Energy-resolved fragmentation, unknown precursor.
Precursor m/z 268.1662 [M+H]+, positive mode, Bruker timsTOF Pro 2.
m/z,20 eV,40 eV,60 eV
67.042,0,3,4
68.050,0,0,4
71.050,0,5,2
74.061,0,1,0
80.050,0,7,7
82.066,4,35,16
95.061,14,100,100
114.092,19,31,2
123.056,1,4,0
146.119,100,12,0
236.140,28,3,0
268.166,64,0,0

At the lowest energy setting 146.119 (C7H16NO2+) is the base peak; at the highest, 95.061 (C5H7N2+) is.
fragments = 236.140 C12H18N3O2+; 146.119 C7H16NO2+; 114.092 C6H12NO+; 95.061 C5H7N2+; 82.066 C5H8N+
formula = C13H21N3O3
smiles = COCC1CC(OC)CN1C(=O)Cc1ccn(C)n1
